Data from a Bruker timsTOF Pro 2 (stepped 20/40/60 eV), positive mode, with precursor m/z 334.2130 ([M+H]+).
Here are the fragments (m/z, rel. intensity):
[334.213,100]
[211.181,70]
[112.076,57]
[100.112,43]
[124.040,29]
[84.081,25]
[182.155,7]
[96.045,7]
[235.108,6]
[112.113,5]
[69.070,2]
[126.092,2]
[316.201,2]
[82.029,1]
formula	C18H27N3O3
smiles	C(=O)(C1CCCN(C(=O)Cc2cc(C)on2)C1)N1CCC(C)CC1
